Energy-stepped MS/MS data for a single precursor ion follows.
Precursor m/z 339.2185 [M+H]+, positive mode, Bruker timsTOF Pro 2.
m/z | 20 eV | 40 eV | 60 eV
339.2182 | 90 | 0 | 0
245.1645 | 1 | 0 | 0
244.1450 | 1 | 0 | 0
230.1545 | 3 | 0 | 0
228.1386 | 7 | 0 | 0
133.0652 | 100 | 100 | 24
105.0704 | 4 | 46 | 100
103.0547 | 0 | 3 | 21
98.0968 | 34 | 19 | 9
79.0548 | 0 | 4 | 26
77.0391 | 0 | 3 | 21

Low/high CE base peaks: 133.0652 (C9H9O+) / 105.0704 (C8H9+).
Question: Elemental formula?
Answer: C20H26N4O
Question: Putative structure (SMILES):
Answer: C1CNCCCC1N(Cc1cncnc1)C(=O)c1cc(C)ccc1C
